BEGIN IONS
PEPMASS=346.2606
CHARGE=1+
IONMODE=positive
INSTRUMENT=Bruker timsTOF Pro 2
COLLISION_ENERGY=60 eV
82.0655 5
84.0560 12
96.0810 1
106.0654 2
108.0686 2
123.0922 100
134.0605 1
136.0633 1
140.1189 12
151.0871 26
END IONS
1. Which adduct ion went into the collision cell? [M+H]+
2. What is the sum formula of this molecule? C19H31N5O
3. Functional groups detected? amide; pyrazole
4. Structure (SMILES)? CC(C)(C)n1nc(C(C)(C)C)cc1NC(=O)Cc1c(C)nn(C)c1C
5. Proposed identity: N-(1,3-di-tert-butyl-1H-pyrazol-5-yl)-2-(1,3,5-trimethyl-1H-pyrazol-4-yl)acetamide
